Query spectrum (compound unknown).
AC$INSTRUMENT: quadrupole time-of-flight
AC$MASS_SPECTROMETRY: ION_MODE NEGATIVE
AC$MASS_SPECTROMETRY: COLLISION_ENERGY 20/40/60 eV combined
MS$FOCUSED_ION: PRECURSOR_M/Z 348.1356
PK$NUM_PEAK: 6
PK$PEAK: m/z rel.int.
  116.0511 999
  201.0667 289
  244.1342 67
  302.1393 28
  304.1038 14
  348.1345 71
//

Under [M-H]-, neutral M equals 348.1356 + 1.0073 = 349.1429 Da.
Candidate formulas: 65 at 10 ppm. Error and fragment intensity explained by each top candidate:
C13H24F4NO3P -0.3 ppm, 99%
C20H19N3O3 +0.7 ppm, 97%
C13H19N9OS -1.3 ppm, 97%
C14H20N7O2P +3.6 ppm, 99%
C10H26ClFN5O3P -4.9 ppm, 99%
Rather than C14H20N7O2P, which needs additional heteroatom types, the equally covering C20H19N3O3 is selected (+0.7 ppm, RDBE 13).
Given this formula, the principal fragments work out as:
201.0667 C11H9N2O2-, loss of C9H9NO
116.0511 C8H6N-, loss of C12H12N2O3
Fragments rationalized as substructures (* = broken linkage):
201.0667 *c1cc(C(=O)OC)nn1-c1ccccc1
All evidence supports C20H19N3O3 with the connectivity COC(=O)c1cc(C(=O)Nc2c(C)cccc2C)n(-c2ccccc2)n1.
